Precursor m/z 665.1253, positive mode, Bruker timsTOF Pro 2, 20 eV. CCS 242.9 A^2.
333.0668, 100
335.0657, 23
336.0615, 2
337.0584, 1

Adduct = [2M+H]+
Formula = C13H17ClN2O4S
Rdbe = 6
